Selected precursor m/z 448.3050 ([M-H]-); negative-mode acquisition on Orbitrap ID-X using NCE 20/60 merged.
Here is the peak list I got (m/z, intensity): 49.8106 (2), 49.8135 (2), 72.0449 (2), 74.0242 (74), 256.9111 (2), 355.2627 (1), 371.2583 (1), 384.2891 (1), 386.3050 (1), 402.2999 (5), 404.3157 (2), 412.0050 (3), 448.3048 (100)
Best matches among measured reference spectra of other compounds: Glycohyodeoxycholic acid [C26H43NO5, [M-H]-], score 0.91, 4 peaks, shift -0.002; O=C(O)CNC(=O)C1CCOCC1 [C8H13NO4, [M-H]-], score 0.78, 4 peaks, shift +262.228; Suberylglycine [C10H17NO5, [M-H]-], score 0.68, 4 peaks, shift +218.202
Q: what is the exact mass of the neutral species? 449.3141
State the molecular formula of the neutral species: C26H43NO5
Peak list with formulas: 402.2999 C25H40NO3-; 74.0242 C2H4NO2-
Which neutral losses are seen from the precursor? CH2O2 (formic acid (or H2O + CO)) to 402.2999
Anything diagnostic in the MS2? 74.0242 = glycinate
Enter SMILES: CC(CCC(=O)NCC(=O)O)C1CCC2C3CCC4CC(O)CCC4(C)C3CC(O)C12C
Exam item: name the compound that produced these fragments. Glycodeoxycholic acid
Which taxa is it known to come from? Streptomyces nigra, Caenorhabditis elegans
